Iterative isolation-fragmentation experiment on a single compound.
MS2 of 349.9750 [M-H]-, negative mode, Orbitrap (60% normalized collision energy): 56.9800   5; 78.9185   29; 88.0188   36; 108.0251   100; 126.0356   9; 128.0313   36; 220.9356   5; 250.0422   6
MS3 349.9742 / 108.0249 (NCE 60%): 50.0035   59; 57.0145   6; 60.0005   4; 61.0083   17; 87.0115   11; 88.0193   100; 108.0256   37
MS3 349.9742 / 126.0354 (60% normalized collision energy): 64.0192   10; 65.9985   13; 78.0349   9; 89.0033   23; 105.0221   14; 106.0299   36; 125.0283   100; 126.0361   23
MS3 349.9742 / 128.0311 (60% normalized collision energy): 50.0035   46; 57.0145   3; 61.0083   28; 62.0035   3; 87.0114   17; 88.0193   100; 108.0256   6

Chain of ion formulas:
C14H7BrF2N3O-, minus C8H4BrFN2O gives C6H3FN-
C14H7BrF2N3O-, minus C8H3BrN2O gives C6H4F2N-
FORMULA: C14H8BrF2N3O
SMILES: Nc1ccc(F)c(C(=O)c2c[nH]c3ncc(Br)cc23)c1F
